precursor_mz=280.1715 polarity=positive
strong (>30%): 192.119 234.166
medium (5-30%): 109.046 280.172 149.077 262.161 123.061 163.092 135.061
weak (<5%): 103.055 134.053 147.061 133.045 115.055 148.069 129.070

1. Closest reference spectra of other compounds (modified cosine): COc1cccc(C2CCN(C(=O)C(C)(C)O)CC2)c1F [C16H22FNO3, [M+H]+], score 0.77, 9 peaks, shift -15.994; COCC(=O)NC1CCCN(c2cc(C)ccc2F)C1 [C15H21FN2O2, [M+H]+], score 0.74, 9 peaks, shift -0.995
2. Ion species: [M+H]+
3. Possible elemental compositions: C16H22FNO2 (+2.7 ppm), C8H21N7O4 (-4.6 ppm), C19H21NO (+6.8 ppm); 10 CHNOPSFCl formulas within 10 ppm
4. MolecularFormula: C16H22FNO2
5. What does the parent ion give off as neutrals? H2O (water) to 262.161
6. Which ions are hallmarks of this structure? 109.046 = fluorobenzyl
7. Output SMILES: CC(C)(O)C(=O)N1CCCC(c2ccc(F)cc2)CC1
8. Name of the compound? 1-[4-(4-fluorophenyl)azepan-1-yl]-2-hydroxy-2-methylpropan-1-one
9. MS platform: Bruker timsTOF Pro 2
10. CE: 20/40/60 eV combined
11. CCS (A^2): 167.0
